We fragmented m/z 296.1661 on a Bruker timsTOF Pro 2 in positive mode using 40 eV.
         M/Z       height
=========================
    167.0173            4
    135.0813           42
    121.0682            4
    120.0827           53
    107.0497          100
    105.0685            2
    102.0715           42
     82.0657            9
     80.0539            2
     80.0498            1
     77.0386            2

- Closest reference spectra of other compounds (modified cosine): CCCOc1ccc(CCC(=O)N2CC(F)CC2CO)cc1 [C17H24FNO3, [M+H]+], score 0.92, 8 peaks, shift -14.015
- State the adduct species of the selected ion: [M+H]+
- Which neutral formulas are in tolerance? C16H22FNO3 (+1.5 ppm), C13H27Cl2N3 (+2.1 ppm), C13H23F2NO4 (-2.3 ppm); 18 CHNOPSFCl formulas within 10 ppm
- Best-fit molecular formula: C16H22FNO3
- Which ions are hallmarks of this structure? 107.0497 = hydroxybenzyl, 77.0386 = phenyl
- Hydrogen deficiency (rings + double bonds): 6
- What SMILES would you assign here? CCOc1ccc(CCC(=O)N2CC(F)CC2CO)cc1
